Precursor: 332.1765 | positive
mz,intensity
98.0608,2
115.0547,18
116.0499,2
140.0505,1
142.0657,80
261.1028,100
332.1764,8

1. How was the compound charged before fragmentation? [M+H]+
2. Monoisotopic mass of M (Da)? 331.1685
3. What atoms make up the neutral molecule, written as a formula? C21H21N3O
4. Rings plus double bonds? 13
5. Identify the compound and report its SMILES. O=C(c1ccc(NCc2cnc3ccccc3c2)cc1)N1CCCC1
6. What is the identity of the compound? 4-(pyrrolidine-1-carbonyl)-N-[(quinolin-3-yl)methyl]aniline
7. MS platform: Bruker timsTOF Pro 2
8. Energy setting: stepped 20/40/60 eV
9. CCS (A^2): 179.3
